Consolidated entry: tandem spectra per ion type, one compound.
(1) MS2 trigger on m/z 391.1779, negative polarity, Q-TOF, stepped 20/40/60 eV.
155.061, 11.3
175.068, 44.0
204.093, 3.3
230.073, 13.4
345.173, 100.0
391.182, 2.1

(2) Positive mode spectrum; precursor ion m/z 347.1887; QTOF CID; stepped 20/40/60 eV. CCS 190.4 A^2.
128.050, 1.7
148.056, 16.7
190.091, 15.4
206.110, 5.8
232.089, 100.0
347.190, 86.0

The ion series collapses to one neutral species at 346.1797 from 391.1779 as [M+HCOO]-; 346.1814 from 347.1887 as [M+H]+.
{"formula": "C18H23FN4O2", "fragments": "from the [M+H]+ precursor, 232.089 C12H11FN3O+; 206.110 C11H13FN3+; 190.091 C11H11FN2+", "name": "1-{[3-fluoro-4-(2-methyl-1H-imidazol-1-yl)phenyl]methyl}-3-[1-(oxolan-2-yl)ethyl]urea", "smiles": "Cc1nccn1-c1ccc(CNC(=O)NC(C)C2CCCO2)cc1F"}
